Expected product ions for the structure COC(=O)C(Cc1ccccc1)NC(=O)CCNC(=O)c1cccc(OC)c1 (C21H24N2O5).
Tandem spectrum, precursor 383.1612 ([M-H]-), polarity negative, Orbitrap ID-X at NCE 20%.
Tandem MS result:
DOMINANT, > 30 %: [150.0548, 200.0701]
INTERMEDIATE, 5–30 %: [351.1327]
MINOR, ≤ 5 %: [144.0806, 188.0702, 221.0914]
